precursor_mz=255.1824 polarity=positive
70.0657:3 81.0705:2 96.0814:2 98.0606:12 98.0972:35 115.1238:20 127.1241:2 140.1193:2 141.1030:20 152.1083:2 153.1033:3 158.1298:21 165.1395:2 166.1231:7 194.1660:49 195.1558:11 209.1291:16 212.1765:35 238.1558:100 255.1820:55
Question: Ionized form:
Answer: [M+H]+
Question: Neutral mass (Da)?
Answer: 254.1743
Question: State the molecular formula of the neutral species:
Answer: C12H22N4O2
Question: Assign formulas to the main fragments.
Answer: 238.1558 C12H20N3O2+, 212.1765 C11H22N3O+, 209.1291 C11H17N2O2+, 194.1660 C11H20N3+, 158.1298 C7H16N3O+, 141.1030 C7H13N2O+, 115.1238 C6H15N2+, 98.0972 C6H12N+
Question: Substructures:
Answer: amide; secondary amine; urea; piperidine; pyrrolidine
Question: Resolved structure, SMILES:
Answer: NC(=O)NCC1CCCCN1C(=O)C1CCNC1
Question: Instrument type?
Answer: Bruker timsTOF Pro 2
Question: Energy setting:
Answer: stepped 20/40/60 eV
